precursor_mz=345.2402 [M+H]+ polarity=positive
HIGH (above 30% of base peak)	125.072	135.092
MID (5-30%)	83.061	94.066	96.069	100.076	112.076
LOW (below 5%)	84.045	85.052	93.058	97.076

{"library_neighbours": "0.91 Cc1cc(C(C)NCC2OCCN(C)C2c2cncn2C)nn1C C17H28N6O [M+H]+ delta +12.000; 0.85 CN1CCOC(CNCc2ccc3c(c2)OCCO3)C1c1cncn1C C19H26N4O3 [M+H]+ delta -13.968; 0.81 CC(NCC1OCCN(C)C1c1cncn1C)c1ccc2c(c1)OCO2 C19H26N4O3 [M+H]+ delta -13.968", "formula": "C18H28N6O", "diagnostic_ions": "100.076 = methylene-morpholinium", "groups": "secondary amine, tertiary amine, morpholine, imidazole, pyrimidine", "smiles": "Cc1ncc(C(C)NCC2OCCN(C)C2c2cncn2C)c(C)n1", "instrument": "Bruker timsTOF Pro 2", "collision_energy": "60 eV", "ccs": "179.3"}
